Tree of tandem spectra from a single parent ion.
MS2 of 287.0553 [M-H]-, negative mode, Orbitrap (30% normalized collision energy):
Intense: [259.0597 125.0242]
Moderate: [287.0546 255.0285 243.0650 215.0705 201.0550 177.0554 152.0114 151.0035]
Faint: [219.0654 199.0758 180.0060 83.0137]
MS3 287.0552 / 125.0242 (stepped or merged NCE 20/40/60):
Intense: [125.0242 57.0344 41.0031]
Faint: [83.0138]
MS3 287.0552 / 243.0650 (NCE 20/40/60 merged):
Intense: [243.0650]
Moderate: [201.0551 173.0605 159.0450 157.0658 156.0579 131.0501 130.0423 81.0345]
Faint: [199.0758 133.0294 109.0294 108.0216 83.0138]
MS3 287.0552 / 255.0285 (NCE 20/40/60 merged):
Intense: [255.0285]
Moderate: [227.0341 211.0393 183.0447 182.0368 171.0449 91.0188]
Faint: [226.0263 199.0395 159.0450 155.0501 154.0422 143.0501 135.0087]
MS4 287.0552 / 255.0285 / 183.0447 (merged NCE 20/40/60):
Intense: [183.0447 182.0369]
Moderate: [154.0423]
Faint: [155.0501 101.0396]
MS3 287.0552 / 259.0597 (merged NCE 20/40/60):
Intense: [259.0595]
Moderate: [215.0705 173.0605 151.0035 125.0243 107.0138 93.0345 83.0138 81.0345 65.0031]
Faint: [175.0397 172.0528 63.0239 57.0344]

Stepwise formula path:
C15H11O6-, minus C9H6O3 gives C6H5O3-
C15H11O6-, minus CO2 gives C14H11O4-
C15H11O6-, minus CH4O gives C14H7O5-
C15H11O6-, minus CO gives C14H11O5-
Formula	C15H12O6
Name	Maesopsin
Smiles	O=C1c2c(O)cc(O)cc2OC1(O)Cc1ccc(O)cc1
Main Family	Rhamnaceae
